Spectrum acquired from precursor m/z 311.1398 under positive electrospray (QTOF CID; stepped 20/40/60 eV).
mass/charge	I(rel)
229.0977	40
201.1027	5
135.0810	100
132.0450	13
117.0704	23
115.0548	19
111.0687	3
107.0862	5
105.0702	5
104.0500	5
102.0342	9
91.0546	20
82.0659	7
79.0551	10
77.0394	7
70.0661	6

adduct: [M+H]+
formula: C18H18N2O3
precursor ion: C18H19N2O3+
fragments: 229.0977 C13H13N2O2+, 135.0810 C9H11O+, 132.0450 C8H6NO+, 117.0704 C9H9+, 115.0548 C9H7+, 102.0342 C7H4N+, 91.0546 C7H7+, 79.0551 C6H7+
diagnostic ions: 77.0394 = phenyl, 70.0661 = pyrrolinium (proline/pyrrolidine immonium)
smiles: Cc1ccc(C2CCCN2C(=O)COc2ccccc2C#N)o1
